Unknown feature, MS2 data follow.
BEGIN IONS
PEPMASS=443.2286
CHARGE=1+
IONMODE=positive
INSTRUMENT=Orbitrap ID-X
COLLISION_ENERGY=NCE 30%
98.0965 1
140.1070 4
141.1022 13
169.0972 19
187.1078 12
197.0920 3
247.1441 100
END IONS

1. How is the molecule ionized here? [M+H]+
2. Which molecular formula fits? C23H30N4O5
3. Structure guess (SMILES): CCC1(CC)NC(=O)N(CC(=O)N2CC(C(=O)N3CCCCC3)Oc3ccccc32)C1=O
